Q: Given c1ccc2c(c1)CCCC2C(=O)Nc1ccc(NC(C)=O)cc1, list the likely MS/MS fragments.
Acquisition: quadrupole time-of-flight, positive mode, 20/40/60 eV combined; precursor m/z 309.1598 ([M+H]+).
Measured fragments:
91.0545 [45]; 92.0498 [6]; 107.0604 [4]; 108.0681 [2]; 109.0764 [15]; 115.0546 [5]; 116.0622 [10]; 129.0702 [8]; 131.0858 [100]; 151.0871 [23]; 309.1603 [100]
CCS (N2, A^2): 178.1
